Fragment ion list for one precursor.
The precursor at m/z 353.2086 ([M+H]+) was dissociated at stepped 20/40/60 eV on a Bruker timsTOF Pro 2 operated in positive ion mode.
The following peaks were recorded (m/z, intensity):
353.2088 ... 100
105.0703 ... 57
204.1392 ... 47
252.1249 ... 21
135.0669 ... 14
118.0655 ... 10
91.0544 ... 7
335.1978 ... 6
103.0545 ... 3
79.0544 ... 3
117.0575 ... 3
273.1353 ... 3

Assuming [M+H]+, what neutral mass results? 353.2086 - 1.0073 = 352.2013 Da.
There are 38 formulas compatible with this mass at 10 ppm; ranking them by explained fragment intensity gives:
C19H24N6O +0.5 ppm, 98%
C18H28N2O5 +4.3 ppm, 90%
C16H25FN6O2 -2.8 ppm, 86%
C17H29N4O2P -4.2 ppm, 83%
Looks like C19H24N6O is the answer: fragments fit, +0.5 ppm, RDBE 11.
Identify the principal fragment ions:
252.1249 C14H14N5+, loss of C5H11NO
204.1392 C13H18NO+, loss of C6H7N5
135.0669 C6H7N4+, loss of C13H18N2O
118.0655 C8H8N+, loss of C11H17N5O
105.0703 C8H9+, loss of C11H16N6O
Which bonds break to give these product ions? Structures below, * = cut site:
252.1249 *Cc1ccccc1CNc1ccc2nnc(C)n2n1
204.1392 *Cc1ccccc1CN1CCC(O)CC1
135.0669 *c1ccc2nnc(C)n2n1
118.0655 *Cc1ccccc1CN*
In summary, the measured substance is N1(Cc2ccccc2CNc2ccc3nnc(C)n3n2)CCC(O)CC1, of composition C19H24N6O.
Positional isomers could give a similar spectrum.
